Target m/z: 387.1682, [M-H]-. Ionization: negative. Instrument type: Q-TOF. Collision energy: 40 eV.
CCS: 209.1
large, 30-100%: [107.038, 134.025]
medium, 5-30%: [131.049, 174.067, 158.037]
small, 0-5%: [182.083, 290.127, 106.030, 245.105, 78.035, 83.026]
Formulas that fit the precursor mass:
C19H24N4O5 (+2.1 ppm), C14H25ClF4N6 (-2.7 ppm), C16H28ClF3N2O3 (+3.7 ppm), C18H25N6O2P (-5.6 ppm); 99 CHNOPSFCl formulas within 10 ppm
Neutral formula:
C19H24N4O5
Functional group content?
amide; benzene ring
Structural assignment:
Cc1nc(COc2ccc(NC(=O)C(C)NC(=O)C3CCOCC3)cc2)no1
